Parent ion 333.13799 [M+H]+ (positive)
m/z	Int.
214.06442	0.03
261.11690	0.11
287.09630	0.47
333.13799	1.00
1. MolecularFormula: C16H20N4O2S
2. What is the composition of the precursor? C16H21N4O2S+
3. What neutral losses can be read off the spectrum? C2H6O (ethanol) to 287.09630
4. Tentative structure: CCOC(=O)c1sc(N2CCN(c3ccccc3)CC2)nc1N
5. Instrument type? Orbitrap ID-X
6. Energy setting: NCE 20%
